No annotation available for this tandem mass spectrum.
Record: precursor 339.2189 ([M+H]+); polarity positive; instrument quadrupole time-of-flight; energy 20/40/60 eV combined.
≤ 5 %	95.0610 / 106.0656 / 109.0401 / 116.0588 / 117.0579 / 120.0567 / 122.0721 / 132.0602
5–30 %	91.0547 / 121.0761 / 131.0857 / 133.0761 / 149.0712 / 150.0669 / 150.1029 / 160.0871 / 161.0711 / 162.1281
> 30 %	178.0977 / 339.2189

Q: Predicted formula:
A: C20H26N4O
Q: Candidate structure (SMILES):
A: CN(C(=O)c1c[nH]nc1C1CCCNC1)C1CC(c2ccccc2)C1
